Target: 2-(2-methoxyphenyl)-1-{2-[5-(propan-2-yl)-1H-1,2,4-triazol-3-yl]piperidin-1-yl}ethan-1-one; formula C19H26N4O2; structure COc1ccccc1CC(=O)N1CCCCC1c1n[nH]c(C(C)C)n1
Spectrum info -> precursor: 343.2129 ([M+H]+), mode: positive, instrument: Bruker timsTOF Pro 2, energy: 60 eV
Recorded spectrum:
# Strong, above 30% of base peak
112.088, 91.055, 84.081
# Medium, 5-30%
121.065, 97.064, 178.135, 96.056
# Weak, below 5%
93.070, 162.103, 163.111, 150.103
Ion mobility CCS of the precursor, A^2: 181.9
